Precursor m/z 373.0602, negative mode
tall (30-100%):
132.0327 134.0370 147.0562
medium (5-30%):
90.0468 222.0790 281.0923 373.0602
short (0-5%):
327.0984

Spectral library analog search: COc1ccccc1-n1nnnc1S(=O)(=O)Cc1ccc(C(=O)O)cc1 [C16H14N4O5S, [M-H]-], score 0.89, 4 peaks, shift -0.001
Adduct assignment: [M-H]-
What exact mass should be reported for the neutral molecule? 374.0685
Anyone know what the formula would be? C16H14N4O5S
Major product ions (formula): 90.0468 C7H6-
Structure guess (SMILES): COc1ccc(-n2nnnc2S(=O)(=O)Cc2cccc(C(=O)O)c2)cc1
Instrument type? Bruker timsTOF Pro 2
CE: 20/40/60 eV combined
CCS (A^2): 184.0
